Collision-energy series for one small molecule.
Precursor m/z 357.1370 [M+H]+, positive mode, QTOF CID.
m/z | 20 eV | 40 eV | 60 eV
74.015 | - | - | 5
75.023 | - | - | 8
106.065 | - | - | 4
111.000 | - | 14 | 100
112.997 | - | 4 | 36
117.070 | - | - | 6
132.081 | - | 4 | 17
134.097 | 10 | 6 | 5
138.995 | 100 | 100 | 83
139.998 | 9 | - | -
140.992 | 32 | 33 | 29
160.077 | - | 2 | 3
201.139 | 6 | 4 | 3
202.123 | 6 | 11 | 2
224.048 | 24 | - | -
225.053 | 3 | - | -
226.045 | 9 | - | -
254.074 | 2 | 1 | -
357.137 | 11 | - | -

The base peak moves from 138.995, C7H4ClO+, at the lowest energy to 111.000, C6H4Cl+, at the highest.
Proposed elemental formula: C20H21ClN2O2. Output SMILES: O=C(CCCNC(=O)c1ccc(Cl)cc1)Nc1ccc2c(c1)CCC2.
